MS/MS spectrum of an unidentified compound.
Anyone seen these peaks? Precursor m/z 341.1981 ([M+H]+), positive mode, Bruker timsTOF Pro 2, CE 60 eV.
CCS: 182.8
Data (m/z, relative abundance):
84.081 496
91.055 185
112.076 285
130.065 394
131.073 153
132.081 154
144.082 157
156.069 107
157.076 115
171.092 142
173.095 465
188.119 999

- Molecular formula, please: C19H24N4O2
- What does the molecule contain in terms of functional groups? amide, benzene ring, piperidine, pyrazole
- SMILES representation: CC(=O)N1CCC(C(=O)Nc2cc(-c3ccccc3C)nn2C)CC1
